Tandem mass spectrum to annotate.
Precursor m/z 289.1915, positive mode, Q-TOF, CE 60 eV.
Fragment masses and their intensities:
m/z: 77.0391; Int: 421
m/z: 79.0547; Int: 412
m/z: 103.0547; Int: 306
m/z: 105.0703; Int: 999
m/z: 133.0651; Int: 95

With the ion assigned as [M+H]+, the free molecule has mass 289.1915 - 1.0073 = 288.1842.
With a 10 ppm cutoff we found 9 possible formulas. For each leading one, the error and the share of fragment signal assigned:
C10H24N8S -0.8 ppm, 82%
C17H24N2O2 +1.5 ppm, 100%
C10H21FN8O +6.9 ppm, 82%
Taking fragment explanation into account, C17H24N2O2 ranks highest (+1.5 ppm; RDBE 7).
Product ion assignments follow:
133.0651 C9H9O+, loss of C8H16N2O
105.0703 C8H9+, loss of C9H16N2O2
103.0547 C8H7+, loss of C9H18N2O2
79.0547 C6H7+, loss of C11H18N2O2
77.0391 C6H5+, loss of C11H20N2O2; phenyl
The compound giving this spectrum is 2-[1-(2,6-dimethylbenzoyl)azepan-4-yl]acetamide, C17H24N2O2, SMILES Cc1cccc(C)c1C(=O)N1CCCC(CC(N)=O)CC1.
